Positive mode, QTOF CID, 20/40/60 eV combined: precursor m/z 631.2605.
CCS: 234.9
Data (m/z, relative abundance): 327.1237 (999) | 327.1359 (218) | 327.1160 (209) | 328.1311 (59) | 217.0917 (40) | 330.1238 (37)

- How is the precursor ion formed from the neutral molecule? [2M+Na]+
- what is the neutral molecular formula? C15H20N4OS
